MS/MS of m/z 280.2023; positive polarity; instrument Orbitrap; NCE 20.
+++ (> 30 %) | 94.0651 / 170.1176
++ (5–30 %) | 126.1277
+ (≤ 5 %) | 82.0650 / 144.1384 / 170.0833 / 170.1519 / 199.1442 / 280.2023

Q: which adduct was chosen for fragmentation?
[M+H]+
Formulas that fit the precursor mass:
C8H25N9S (-1.2 ppm), C15H25N3O2 (+1.2 ppm), C12H26FN3O3 (-2.9 ppm), C10H26ClN7 (+4.3 ppm), C13H30NO3P (-4.7 ppm)
Determine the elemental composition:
C15H25N3O2
Fragment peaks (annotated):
199.1442 C10H19N2O2+; 170.1176 C9H16NO2+; 144.1384 C8H18NO+; 126.1277 C8H16N+; 94.0651 C6H8N+
SMILES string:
CCC1(CO)CCN(C(=O)NCc2cccn2C)CC1
